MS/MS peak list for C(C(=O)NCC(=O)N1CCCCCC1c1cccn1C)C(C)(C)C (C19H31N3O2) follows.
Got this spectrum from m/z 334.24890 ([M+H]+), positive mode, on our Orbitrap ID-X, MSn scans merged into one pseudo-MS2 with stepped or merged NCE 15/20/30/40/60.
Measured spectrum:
BIG PEAKS, >30% | 108.08069 / 162.12769
MID-SIZE PEAKS, 5-30% | 55.05419 / 57.06965 / 81.06969 / 93.05729 / 94.06501 / 98.09631 / 107.07292 / 120.08068 / 134.09639 / 179.15439 / 236.17607 / 334.24734
SMALL PEAKS, <5% | 56.04942 / 79.05414
